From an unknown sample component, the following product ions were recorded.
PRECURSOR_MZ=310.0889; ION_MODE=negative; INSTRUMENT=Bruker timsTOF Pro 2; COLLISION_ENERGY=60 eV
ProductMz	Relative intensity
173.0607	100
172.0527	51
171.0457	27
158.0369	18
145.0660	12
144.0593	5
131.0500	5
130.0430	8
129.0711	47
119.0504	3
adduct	[M-H]-
formula	C18H14FNO3
groups	amide; benzene ring; aryl fluoride
smiles	Cc1c(C)ccc2c(=O)cc(C(=O)Nc3ccc(F)cc3)oc12
